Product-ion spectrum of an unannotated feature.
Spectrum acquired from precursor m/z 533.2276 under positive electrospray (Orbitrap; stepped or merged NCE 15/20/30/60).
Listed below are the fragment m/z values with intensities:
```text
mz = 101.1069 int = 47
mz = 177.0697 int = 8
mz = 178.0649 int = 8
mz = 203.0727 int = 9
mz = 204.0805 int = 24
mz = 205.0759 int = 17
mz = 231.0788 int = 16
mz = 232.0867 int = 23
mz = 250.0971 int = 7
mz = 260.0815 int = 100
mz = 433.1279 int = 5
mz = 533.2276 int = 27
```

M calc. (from [M+H]+): 533.2276 - 1.0073 = 532.2203 Da
Accurate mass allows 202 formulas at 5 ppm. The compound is C29H27F3N6O (+0.9 ppm, 18 rings plus double bonds).
Here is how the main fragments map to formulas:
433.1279 C24H16F3N4O+, loss of C5H12N2
260.0815 C16H10N3O+, loss of C13H18F3N3
232.0867 C15H10N3+, loss of C14H18F3N3O
101.1069 C5H13N2+, loss of C24H15F3N4O
Portions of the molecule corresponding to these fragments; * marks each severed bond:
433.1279 *Cc1ccc(NC(=O)c2ccc(C)c(C#Cc3cnc4[nH]ncc4c3)c2)cc1C(F)(F)F
260.0815 *C(=O)c1ccc(C)c(C#Cc2cnc3[nH]ncc3c2)c1
232.0867 *c1ccc(C)c(C#Cc2cnc3[nH]ncc3c2)c1
101.1069 *N1CCN(C)CC1
The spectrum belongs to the C29H27F3N6O compound Cc1ccc(C(=O)Nc2ccc(CN3CCN(C)CC3)c(C(F)(F)F)c2)cc1C#Cc1cnc2[nH]ncc2c1.
